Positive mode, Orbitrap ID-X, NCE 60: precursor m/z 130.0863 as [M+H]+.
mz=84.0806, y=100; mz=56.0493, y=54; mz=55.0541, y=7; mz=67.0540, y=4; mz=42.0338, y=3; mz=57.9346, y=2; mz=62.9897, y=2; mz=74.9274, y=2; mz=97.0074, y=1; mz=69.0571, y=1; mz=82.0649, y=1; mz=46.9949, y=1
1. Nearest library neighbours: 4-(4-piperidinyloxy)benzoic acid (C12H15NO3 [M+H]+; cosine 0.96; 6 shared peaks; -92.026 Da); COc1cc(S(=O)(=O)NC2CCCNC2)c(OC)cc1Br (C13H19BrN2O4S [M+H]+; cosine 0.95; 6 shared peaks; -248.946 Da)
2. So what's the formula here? C6H11NO2
3. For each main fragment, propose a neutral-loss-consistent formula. 84.0806 C5H10N+, 67.0540 C5H7+, 56.0493 C3H6N+, 55.0541 C4H7+, 42.0338 C2H4N+
4. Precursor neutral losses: CH2O2 (formic acid (or H2O + CO)) to 84.0806, C2H5NO2 (glycine) to 55.0541
5. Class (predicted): Amino acids, peptides, and analogues
6. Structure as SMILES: O=C(O)C1CCCCN1
7. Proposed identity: L-pipecolate
8. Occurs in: Phaseolus vulgaris, Lunaria annua, Homo sapiens, among others
